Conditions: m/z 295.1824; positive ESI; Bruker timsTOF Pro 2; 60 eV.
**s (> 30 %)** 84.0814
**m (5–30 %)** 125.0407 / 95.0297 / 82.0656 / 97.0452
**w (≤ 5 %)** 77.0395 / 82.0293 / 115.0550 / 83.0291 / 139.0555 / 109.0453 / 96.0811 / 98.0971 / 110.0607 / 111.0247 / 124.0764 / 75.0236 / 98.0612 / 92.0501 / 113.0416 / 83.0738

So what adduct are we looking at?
[M+H]+
Based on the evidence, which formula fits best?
C16H23FN2O2
Detected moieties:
amide, secondary amine, benzene ring, piperidine, aryl fluoride
Inferred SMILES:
CNC1CCCN(C(=O)CCCOc2ccccc2F)C1
